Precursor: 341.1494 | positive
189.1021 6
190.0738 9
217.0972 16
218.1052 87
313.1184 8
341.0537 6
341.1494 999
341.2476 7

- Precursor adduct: [M+H]+
- Monoisotopic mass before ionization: 340.1423
- Formula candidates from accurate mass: C19H20N2O4 (-0.5 ppm), C19H26ClFS (-1.9 ppm), C14H20F4N2O3 (+3.3 ppm), C14H29ClN2OS2 (+3.4 ppm); 30 CHNOPSFCl formulas within 5 ppm
- Which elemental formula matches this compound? C19H20N2O4
- Anyone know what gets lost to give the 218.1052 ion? C7H7O2
- Give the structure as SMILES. O(c1cccc(OC)c1)c1c(-c2ccc(OCC)cc2O)n[nH]c1C
- Which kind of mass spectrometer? Orbitrap ID-X
- CE: 20% (normalized)
